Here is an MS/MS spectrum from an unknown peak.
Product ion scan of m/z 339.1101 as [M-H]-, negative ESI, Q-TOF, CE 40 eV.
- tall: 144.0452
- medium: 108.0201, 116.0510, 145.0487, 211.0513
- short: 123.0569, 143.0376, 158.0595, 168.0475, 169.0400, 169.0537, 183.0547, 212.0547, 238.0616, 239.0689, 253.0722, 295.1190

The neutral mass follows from [M-H]- as 339.1101 + 1.0073 = 340.1174 Da.
We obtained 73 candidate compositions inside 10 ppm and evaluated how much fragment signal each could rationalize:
C17H16N4O4 +0.7 ppm, 100%
C10H16N10O2S -1.4 ppm, 98%
C11H17N8O3P +3.7 ppm, 98%
C10H13FN10O3 +5.2 ppm, 100%
Coverage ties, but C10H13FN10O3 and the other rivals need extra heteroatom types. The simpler C17H16N4O4 is right (+0.7 ppm; RDBE 12).
How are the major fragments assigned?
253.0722 C13H9N4O2-, loss of C4H6O2
144.0452 C9H6NO-, loss of C8H9N3O3
116.0510 C8H6N-, loss of C9H9N3O4
108.0201 C4H2N3O-, loss of C13H13NO3
Pieces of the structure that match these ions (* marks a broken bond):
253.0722 *n1cc(NC(=O)c2cc(O)nc3ccccc23)cn1
144.0452 *c1cc(O)nc2ccccc12
108.0201 *C(=O)Nc1cnn(*)c1
Structure: CC(C)(C(=O)O)n1cc(NC(=O)c2cc(O)nc3ccccc23)cn1 (C17H16N4O4).
